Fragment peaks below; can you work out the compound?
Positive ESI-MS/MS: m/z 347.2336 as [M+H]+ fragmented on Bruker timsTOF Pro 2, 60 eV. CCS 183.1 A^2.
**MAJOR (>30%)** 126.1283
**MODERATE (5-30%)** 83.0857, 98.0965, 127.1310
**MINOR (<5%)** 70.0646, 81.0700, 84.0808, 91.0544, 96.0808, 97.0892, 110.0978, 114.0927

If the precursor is [M+H]+, then M = 347.2336 - 1.0073 = 346.2263 Da.
formula_candidates=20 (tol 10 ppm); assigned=C20H30N2O3; error=+2.0 ppm; rdbe=7
Fragments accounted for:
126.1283 C8H16N+, loss of C12H15NO3
98.0965 C6H12N+, loss of C14H19NO3
84.0808 C5H10N+, loss of C15H21NO3; tetrahydropyridinium (piperidine type)
83.0857 C6H11+, loss of C14H20N2O3
Proposed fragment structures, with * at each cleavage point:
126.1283 *CCN1CCCCC1C
98.0965 *N1CCCCC1C
84.0808 *C1CCCCN1*
83.0857 *CCCCC(*)C
Everything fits CC1CCCCN1CCOc1ccccc1C(=O)NCC1CCOC1, a C20H30N2O3 molecule.
